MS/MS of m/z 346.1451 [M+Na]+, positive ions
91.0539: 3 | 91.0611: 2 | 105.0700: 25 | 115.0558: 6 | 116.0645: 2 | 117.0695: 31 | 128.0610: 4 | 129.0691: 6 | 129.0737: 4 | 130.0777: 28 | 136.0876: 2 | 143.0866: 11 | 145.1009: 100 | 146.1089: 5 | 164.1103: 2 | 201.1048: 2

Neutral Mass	323.1555
Candidate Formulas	C10H25N7OS2 (-1.0 ppm), C17H25NO3S (+1.1 ppm), C10H22FN7O2S (+5.9 ppm), C17H22FNO4 (+8.0 ppm), C9H22ClN9O2 (-8.1 ppm); 27 CHNOPSFCl formulas within 10 ppm
Formula	C17H25NO3S
Smiles	Cc1ccccc1C(NS(=O)(=O)CC1CCOCC1)C1CC1
Instrument	Bruker timsTOF Pro 2
Collision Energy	40 eV
Ccs	182.7
